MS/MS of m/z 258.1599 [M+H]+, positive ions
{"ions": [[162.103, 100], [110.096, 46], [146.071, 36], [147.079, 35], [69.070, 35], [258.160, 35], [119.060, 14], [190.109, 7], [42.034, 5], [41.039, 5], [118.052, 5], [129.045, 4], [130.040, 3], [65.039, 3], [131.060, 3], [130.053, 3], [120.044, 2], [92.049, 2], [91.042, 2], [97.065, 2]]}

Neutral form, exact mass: 257.1528
Formulas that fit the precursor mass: C15H19N3O (-0.7 ppm), C7H21ClFN7 (-1.9 ppm), C10H19F4N3 (+4.3 ppm)
Formula: C15H19N3O
Looking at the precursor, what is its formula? C15H20N3O+
Exercise: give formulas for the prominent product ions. 162.103 C9H12N3+, 146.071 C8H8N3+, 110.096 C7H12N+
Which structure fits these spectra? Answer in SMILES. CN(C(=O)C1CCCC1)c1nc2ccccc2n1C
Which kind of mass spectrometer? Orbitrap ID-X, MSn scans merged into one pseudo-MS2
CE: NCE 20/30/40/60 merged
